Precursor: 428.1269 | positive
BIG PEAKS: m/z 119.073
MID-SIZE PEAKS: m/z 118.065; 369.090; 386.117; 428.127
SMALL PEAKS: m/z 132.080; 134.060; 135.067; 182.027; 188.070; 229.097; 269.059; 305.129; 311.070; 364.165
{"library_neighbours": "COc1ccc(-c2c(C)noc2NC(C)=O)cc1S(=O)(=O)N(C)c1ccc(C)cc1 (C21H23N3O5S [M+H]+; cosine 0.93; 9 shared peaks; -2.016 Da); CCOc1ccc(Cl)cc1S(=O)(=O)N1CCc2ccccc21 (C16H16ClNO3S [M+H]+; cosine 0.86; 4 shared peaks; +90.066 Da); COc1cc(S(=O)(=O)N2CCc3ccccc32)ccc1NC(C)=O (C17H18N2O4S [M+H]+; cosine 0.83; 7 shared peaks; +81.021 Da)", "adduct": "[M+H]+", "formula": "C21H21N3O5S", "fragments": "386.117 C19H20N3O4S+; 369.090 C19H17N2O4S+; 182.027 C8H8NO2S+; 119.073 C8H9N+; 118.065 C8H8N+", "groups": "amide; methoxy; aniline nitrogen; sulfonamide; benzene ring", "smiles": "c1cc(OC)c(S(=O)(=O)N2CCc3ccccc32)cc1-c1c(C)noc1NC(C)=O", "name": "N-{4-[3-(2,3-DIHYDRO-1H-INDOLE-1-SULFONYL)-4-METHOXYPHENYL]-3-METHYL-1,2-OXAZOL-5-YL}ACETAMIDE", "instrument": "Orbitrap ID-X", "collision_energy": "NCE 15"}
